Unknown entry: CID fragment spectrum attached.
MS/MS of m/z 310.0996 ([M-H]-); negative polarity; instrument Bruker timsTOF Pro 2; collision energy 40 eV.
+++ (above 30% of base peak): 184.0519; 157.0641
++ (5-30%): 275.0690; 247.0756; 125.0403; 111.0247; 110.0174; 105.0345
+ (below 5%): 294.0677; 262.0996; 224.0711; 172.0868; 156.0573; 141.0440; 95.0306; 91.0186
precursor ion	C17H13FN3O2-
fragments	184.0519 C10H6N3O-, 125.0403 C7H6FO-, 105.0345 C7H5O-
formula	C17H14FN3O2
rdbe	12
smiles	COc1ccc(C(=O)Nc2ccc(-c3ncc[nH]3)cc2)c(F)c1
